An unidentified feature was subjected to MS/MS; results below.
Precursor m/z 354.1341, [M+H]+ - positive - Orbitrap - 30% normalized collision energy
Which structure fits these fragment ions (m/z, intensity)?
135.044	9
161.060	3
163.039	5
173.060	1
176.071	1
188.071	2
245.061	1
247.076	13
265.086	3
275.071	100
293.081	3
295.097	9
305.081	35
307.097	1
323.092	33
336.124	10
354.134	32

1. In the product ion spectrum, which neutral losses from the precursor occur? H2O (water) to 336.124; CH5N (methylamine) to 323.092
2. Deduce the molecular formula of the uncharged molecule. C20H19NO5
3. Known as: Chelidonine
4. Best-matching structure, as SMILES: CN1Cc2c(ccc3c2OCO3)C2C(O)Cc3cc4c(cc3C21)OCO4
